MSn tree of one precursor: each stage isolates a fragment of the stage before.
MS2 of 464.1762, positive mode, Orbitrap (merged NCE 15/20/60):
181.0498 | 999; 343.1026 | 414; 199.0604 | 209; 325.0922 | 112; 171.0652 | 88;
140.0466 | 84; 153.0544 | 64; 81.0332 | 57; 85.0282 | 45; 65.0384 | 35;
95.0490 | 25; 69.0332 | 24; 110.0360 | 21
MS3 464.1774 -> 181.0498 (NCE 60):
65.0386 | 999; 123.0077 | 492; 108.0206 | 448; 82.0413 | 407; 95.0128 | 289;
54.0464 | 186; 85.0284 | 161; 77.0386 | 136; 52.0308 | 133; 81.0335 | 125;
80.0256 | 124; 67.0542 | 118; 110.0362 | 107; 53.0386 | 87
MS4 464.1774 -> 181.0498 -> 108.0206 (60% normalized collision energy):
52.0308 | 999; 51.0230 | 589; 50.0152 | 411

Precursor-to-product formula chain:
C19H30NO12+ -(C10H21NO8)-> C9H9O4+ -(C3H5O2)-> C6H4O2+
{"adduct": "[M+NH4]+", "formula": "C19H26O12", "class": "Tannins / Hydrolyzable tannins", "smiles": "COc1cc(C(=O)OCC2OC(OC(C)(C)C(=O)O)C(O)C(O)C2O)cc(OC)c1O"}
